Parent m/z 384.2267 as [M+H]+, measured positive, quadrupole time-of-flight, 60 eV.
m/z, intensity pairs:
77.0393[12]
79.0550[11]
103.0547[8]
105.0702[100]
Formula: C20H28F3N3O
Substructures: tertiary amine, urea, benzene ring, piperidine, trifluoromethyl
2D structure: Cc1ccccc1CN1CCC(NC(=O)N2CCCC(C(F)(F)F)C2)CC1
Compound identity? N-{1-[(2-methylphenyl)methyl]piperidin-4-yl}-3-(trifluoromethyl)piperidine-1-carboxamide
